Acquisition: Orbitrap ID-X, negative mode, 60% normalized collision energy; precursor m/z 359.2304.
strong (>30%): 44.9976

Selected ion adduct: [M+HCOO]-. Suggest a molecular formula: C15H30N4O3. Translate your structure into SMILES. COCCNC(=O)NCC1CCN(C(=O)NC(C)(C)C)CC1.
